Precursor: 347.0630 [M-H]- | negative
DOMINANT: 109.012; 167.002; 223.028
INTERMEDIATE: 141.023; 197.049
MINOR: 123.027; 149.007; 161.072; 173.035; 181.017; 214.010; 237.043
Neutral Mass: 348.0699
Formula: C17H17ClN2O2S
Smiles: CCC(=O)Nc1ccc(Cl)c(NC(=O)CSc2ccccc2)c1
Instrument: Bruker timsTOF Pro 2
Collision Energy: 40 eV
Ccs: 185.1
